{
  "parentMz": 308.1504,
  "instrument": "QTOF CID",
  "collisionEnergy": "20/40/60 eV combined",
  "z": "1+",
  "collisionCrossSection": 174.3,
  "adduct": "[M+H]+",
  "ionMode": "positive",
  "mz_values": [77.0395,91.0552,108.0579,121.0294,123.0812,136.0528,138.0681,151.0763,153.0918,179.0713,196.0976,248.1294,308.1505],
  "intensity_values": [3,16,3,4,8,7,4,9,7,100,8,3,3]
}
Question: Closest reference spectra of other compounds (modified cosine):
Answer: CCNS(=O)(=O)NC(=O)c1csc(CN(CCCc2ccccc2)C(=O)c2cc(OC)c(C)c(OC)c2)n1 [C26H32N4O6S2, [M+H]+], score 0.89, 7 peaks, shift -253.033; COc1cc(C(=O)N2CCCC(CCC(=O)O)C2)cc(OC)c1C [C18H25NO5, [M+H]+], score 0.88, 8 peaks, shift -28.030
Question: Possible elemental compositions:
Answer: C17H25NS2 (+0.9 ppm), C16H21NO5 (+3.7 ppm), C11H22ClN5O3 (+6.5 ppm); 24 CHNOPSFCl formulas within 10 ppm
Question: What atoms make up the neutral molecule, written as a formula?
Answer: C16H21NO5
Question: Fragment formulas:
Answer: 196.0976 C10H14NO3+; 179.0713 C10H11O3+; 153.0918 C9H13O2+; 151.0763 C9H11O2+; 136.0528 C8H8O2+; 123.0812 C8H11O+; 121.0294 C7H5O2+; 91.0552 C7H7+
Question: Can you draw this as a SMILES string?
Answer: COc1cc(C(=O)NC(CC(=O)O)C2CC2)cc(OC)c1C
